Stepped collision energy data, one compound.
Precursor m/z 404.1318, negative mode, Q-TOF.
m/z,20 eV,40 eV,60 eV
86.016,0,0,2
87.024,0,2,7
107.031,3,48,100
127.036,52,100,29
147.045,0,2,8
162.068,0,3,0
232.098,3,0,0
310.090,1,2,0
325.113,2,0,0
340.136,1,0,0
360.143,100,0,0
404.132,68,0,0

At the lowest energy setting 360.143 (C20H20F2NO3-) is the base peak; at the highest, 107.031 (C7H4F-) is.
1. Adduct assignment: [M-H]-
2. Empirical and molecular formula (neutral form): C21H21F2NO5
3. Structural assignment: c1c2c(cc(OC)c1OC)C(CC(=O)O)N(C(=O)c1cc(F)c(C)cc1F)CC2
